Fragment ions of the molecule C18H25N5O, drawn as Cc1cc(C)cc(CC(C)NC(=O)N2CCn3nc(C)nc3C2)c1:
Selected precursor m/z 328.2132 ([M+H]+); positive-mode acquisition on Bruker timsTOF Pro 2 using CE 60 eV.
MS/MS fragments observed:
Abundant, above 30% of base peak:
91.055 [C7H7+]; 119.086 [C9H11+]
Less abundant, 5-30%:
77.039 [C6H5+]; 103.055 [C8H7+]; 104.062 [C8H8+]; 105.070 [C8H9+]; 117.070 [C9H9+]; 137.083 [C6H9N4+]
Low abundance, below 5%:
79.054; 84.056 [C3H6N3+]; 93.070 [C7H9+]; 96.056 [C4H6N3+]; 110.072 [C5H8N3+]; 115.055; 139.099 [C6H11N4+]
